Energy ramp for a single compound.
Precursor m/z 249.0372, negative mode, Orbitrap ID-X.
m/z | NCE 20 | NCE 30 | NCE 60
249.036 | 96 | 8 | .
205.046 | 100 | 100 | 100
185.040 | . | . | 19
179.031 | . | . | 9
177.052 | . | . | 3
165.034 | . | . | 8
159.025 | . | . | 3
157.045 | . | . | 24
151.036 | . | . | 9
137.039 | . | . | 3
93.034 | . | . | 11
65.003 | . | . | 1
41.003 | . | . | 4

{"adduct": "[M-H]-", "fragments": "205.046 C12H7F2O-, 185.040 C12H6FO-, 157.045 C11H6F-, 93.034 C6H5O-", "formula": "C13H8F2O3", "class": "Benzene and substituted derivatives / Biphenyls and derivatives", "smiles": "O=C(O)c1cc(-c2ccc(F)cc2F)ccc1O", "name": "diflunisal"}
